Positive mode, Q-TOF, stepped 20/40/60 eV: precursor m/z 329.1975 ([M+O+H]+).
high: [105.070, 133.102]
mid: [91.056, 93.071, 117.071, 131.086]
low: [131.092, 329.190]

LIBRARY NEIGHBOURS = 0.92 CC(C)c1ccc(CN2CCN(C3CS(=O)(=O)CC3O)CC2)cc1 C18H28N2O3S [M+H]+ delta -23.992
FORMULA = C18H24N4O
FRAGMENTS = 133.102 C10H13+, 131.086 C10H11+, 117.071 C9H9+, 105.070 C8H9+, 93.071 C7H9+, 91.056 C7H7+
DIAGNOSTIC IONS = 91.056 = benzyl/tropylium
GROUPS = amide; tertiary amine; benzene ring; piperazine; pyrazole
SMILES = CC(C)c1ccc(CN2CCN(C(=O)c3cn[nH]c3)CC2)cc1
